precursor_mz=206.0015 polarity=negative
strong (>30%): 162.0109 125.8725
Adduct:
[M-H]-
Calculate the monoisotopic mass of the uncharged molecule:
207.0087
Which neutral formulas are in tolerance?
C10H6ClNO2 (+0.3 ppm), C5H3F2N3O4 (-1.9 ppm), C8H2FN3O3 (+3.7 ppm); 8 CHNOPSFCl formulas within 5 ppm
Predicted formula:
C10H6ClNO2
Note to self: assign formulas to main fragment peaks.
162.0109 C9H5ClN-
Which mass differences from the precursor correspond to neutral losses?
CO2 (carbon dioxide) to 162.0109
Connectivity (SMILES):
O=C(O)c1ccc2ncccc2c1Cl
Instrument:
Orbitrap ID-X
Energy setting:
20% (normalized)
